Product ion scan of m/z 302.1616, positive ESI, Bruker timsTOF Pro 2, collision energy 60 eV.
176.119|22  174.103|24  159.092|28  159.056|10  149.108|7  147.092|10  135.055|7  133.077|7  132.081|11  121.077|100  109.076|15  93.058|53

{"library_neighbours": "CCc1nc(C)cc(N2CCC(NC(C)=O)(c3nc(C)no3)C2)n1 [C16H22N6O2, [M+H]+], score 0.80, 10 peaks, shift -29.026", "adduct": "[M+H]+", "candidate_formulas": "C15H19N5O2 (+1.5 ppm), C12H25F2NO3S (+6.6 ppm), C7H24ClN9S (-6.9 ppm), C10H25FN3O4P (-7.8 ppm); 23 CHNOPSFCl formulas within 10 ppm", "formula": "C15H19N5O2", "smiles": "CC(=O)NC1(c2nc(C)no2)CCN(c2ccnc(C)c2)C1", "name": "N-[3-(3-methyl-1,2,4-oxadiazol-5-yl)-1-(2-methylpyridin-4-yl)pyrrolidin-3-yl]acetamide"}
